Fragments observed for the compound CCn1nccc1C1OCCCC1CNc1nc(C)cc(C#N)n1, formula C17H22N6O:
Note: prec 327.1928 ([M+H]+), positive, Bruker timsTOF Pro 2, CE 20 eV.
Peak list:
moderate: 147.0669 / 193.1343 / 327.1932
major: 181.1343
Collision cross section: 172.4
